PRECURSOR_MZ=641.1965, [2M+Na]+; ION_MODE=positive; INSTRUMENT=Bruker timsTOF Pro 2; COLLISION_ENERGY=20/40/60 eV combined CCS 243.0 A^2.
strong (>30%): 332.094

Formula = C15H19NO4S
